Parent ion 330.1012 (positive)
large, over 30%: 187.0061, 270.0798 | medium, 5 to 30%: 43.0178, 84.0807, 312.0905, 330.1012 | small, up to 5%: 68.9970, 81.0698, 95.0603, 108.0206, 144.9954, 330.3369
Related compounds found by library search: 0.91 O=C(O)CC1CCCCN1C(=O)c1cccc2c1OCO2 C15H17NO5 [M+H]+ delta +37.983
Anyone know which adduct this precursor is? [M+H]+
Chemical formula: C14H19NO6S
Determine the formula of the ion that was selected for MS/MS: C14H20NO6S+
Major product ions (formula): 312.0905 C14H18NO5S+; 270.0798 C12H16NO4S+; 187.0061 C7H7O4S+; 84.0807 C5H10N+; 43.0178 C2H3O+
Write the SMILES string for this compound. Cc1oc(C(=O)N2CCCCC2CC(=O)O)cc1S(C)(=O)=O
Which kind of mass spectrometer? Orbitrap ID-X
Energy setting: NCE 20/30/60 merged
